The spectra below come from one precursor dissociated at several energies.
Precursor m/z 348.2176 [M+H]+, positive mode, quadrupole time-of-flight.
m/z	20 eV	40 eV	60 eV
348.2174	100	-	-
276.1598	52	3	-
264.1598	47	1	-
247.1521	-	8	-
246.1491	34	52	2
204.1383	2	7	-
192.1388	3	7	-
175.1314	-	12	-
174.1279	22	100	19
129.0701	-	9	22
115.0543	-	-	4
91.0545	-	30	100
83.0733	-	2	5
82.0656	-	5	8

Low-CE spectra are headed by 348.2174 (C20H30NO4+); high-CE spectra are headed by 91.0545 (C7H7+).
Question: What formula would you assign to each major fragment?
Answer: 276.1598 C16H22NO3+; 264.1598 C15H22NO3+; 246.1491 C15H20NO2+; 174.1279 C12H16N+; 129.0701 C10H9+; 91.0545 C7H7+
Question: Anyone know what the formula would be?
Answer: C20H29NO4
Question: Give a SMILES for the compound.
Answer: O=C(CCOC1CCOCC1)N1CCCC(CO)(c2ccccc2)C1
